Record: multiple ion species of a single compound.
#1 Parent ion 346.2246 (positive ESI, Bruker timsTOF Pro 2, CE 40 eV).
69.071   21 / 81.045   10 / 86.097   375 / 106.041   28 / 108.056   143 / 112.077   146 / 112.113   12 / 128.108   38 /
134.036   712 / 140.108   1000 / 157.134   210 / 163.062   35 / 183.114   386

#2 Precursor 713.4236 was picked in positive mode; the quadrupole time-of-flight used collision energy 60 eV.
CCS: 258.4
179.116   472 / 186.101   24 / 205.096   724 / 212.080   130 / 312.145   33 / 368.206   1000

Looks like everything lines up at 345.2173 from 346.2246 as [M+H]+, 345.2172 from 713.4236 as [2M+Na]+ neutral.
What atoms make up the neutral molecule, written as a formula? C18H27N5O2. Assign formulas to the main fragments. from the [2M+Na]+ precursor, 368.206 C18H27N5NaO2+, 312.145 C16H18N5O2+, 212.080 C10H11N3NaO+, 205.096 C9H14N2NaO2+, 179.116 C8H16N2NaO+. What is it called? 3-(1-tert-butyl-4-cyano-1H-pyrrol-2-yl)-1-[3-oxo-3-(piperidin-1-yl)propyl]urea. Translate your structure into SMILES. N(CCC(=O)N1CCCCC1)C(=O)Nc1cc(C#N)cn1C(C)(C)C.
